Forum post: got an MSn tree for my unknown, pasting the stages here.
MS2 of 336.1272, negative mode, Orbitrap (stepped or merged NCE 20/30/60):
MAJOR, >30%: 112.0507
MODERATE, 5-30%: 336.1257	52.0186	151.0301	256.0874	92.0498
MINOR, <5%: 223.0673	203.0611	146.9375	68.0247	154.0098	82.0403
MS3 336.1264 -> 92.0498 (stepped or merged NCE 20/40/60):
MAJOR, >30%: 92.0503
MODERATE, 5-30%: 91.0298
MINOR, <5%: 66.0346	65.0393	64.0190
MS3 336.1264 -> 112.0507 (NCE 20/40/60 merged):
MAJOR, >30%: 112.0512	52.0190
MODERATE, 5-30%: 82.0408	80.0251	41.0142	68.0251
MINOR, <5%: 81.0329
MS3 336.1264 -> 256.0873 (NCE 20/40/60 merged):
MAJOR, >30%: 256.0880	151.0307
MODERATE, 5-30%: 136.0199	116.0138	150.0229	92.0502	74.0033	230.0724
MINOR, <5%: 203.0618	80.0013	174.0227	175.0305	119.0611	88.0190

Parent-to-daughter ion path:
C15H16F2N5O2- -(C9H10F2N4O2)-> C6H6N-
C15H16F2N5O2- -(C11H10F2N2O)-> C4H6N3O-
{"adduct": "[M-H]-", "formula": "C15H17F2N5O2", "smiles": "c1(F)cccc(F)c1NC(=O)N1CCC(n2cc(COC)nn2)C1"}
